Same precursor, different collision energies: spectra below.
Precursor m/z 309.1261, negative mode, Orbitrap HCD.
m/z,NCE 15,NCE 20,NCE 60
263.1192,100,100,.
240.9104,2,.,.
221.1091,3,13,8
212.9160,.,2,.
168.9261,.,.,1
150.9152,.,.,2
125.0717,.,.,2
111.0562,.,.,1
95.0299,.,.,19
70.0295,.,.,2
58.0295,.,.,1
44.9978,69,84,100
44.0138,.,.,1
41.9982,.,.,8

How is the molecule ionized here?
[M+HCOO]-
Interpreted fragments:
263.1192 C14H16FN2O2-; 221.1091 C12H14FN2O-; 95.0299 C6H4F-
Formula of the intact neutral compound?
C14H17FN2O2
Structure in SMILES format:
CC(=O)N1CCC(NC(=O)c2ccc(F)cc2)CC1
